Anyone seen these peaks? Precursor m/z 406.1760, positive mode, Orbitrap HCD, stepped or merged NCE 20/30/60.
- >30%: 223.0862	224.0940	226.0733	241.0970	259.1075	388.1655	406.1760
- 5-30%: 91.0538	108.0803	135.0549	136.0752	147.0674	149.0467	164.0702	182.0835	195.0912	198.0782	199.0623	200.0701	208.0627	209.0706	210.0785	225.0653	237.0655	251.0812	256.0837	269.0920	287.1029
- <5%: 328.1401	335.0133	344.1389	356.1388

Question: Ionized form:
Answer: [M+H]+
Question: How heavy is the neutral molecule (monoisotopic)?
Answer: 405.1689
Question: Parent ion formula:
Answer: C23H24N3O4+
Question: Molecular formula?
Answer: C23H23N3O4
Question: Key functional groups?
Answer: amide, methoxy, benzene ring, pyridine
Question: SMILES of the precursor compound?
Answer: COc1ccc(C)cc1NC(=O)c1ccc(C(=O)Nc2cc(C)ccc2OC)nc1
